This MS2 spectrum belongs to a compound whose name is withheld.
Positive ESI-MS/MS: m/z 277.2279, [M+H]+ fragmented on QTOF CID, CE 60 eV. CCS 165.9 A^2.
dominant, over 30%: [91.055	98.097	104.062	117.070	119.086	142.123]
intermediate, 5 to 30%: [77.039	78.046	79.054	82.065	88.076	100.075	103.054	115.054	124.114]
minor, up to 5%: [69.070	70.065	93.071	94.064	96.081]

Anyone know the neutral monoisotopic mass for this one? 276.2202
Annotated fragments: 142.123 C8H16NO+, 104.062 C8H8+, 91.055 C7H7+
What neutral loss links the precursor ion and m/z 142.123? C9H13N
Any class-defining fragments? 91.055 = benzyl/tropylium; 77.039 = phenyl
MolecularFormula: C17H28N2O
Best-matching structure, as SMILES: CCc1ccc(CNCC2CCN(CCO)CC2)cc1
